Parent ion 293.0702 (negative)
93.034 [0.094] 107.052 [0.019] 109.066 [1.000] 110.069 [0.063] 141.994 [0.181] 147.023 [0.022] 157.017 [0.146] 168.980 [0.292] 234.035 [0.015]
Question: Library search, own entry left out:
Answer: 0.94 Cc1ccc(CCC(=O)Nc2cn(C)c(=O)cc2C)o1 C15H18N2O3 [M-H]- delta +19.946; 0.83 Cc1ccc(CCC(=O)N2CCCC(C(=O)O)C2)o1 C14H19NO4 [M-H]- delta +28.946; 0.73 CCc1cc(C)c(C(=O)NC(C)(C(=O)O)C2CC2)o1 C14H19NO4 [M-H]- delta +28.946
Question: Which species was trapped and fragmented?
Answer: [M-H]-
Question: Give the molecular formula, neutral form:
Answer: C14H15ClN2O3
Question: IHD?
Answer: 8
Question: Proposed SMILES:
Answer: O=c1c(Cl)cc(NC(=O)CCc2ccc(C)o2)cn1C
Question: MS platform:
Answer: Bruker timsTOF Pro 2
Question: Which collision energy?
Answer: 40 eV
Question: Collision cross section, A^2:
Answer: 175.3
